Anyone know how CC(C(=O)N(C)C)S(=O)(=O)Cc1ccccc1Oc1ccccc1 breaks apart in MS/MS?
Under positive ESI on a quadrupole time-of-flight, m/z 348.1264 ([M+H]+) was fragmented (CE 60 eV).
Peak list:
m/z 77.0389; 729 / 91.0546; 49 / 115.0550; 440 / 127.0550; 307 / 128.0630; 252 / 129.0704; 341 / 131.0493; 27 / 139.0549; 40 / 140.0618; 28 / 141.0705; 106 / 151.0542; 29 / 152.0627; 198 / 153.0709; 818 / 154.0775; 503 / 155.0862; 1000 / 164.0627; 48 / 165.0704; 921 / 168.0576; 188 / 181.0658; 329 / 183.0805; 130
Collision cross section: 173.8
